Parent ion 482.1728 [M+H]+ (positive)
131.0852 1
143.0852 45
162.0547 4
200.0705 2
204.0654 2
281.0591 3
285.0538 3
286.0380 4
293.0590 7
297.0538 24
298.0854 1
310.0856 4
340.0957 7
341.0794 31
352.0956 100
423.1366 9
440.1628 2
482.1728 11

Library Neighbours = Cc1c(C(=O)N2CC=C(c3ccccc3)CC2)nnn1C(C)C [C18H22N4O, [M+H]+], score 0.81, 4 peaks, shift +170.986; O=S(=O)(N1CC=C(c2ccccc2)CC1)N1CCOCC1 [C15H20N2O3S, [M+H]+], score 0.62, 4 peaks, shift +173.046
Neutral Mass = 481.1671
Formula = C25H27N3O5S
Precursor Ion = C25H28N3O5S+
Smiles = CCc1noc(NC(C)=O)c1-c1ccc(OC)c(S(=O)(=O)N2CC=C(c3ccccc3)CC2)c1
Name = N-(3-ETHYL-4-{4-METHOXY-3-[(4-PHENYL-1,2,3,6-TETRAHYDROPYRIDIN-1-YL)SULFONYL]PHENYL}-1,2-OXAZOL-5-YL)ACETAMIDE
Instrument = Orbitrap ID-X
Collision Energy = NCE 15%
